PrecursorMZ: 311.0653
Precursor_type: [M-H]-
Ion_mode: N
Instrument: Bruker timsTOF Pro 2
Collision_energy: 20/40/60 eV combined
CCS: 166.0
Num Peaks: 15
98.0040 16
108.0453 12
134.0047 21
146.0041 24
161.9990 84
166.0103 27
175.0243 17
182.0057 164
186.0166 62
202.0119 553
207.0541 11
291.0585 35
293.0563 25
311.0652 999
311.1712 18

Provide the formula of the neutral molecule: C14H11F3N2O3. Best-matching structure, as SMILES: Cn1ccc(C(=O)Nc2cc(C(F)(F)F)ccc2O)cc1=O. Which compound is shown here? N-[2-hydroxy-5-(trifluoromethyl)phenyl]-1-methyl-2-oxo-1,2-dihydropyridine-4-carboxamide.
